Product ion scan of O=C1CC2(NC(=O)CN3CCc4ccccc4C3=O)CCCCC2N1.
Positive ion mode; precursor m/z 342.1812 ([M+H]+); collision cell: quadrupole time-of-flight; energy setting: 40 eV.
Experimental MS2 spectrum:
Strong [>30%]: 160.076 [C10H10NO+]. Medium [5-30%]: 132.081 [C9H10N+]; 138.092 [C8H12NO+]. Weak [<5%]: 130.065 [C9H8N+]; 188.071 [C11H10NO2+].
CCS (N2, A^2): 180.8
